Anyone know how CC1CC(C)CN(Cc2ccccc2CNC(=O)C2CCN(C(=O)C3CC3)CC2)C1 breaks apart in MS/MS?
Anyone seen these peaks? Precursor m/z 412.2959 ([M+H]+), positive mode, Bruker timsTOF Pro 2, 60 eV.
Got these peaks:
| m/z | rel. int. | ion |
|---|---|---|
| 112.076 | 100 | C6H10NO+ |
| 120.081 | 46 | C8H10N+ |
| 84.081 | 46 | C5H10N+ |
| 105.070 | 44 | C8H9+ |
| 82.065 | 25 | C5H8N+ |
| 93.070 | 16 | C7H9+ |
| 69.034 | 8 | C4H5O+ |
| 91.055 | 8 | C7H7+ |
| 77.039 | 7 | C6H5+ |
| 94.067 | 7 | C6H8N+ |
| 114.128 | 5 | C7H16N+ |
| 152.107 | 4 | C9H14NO+ |
| 103.055 | 4 | C8H7+ |
| 231.150 | 4 | C14H19N2O+ |
| 110.060 | 4 | C6H8NO+ |
| 216.175 | 4 | C15H22N+ |
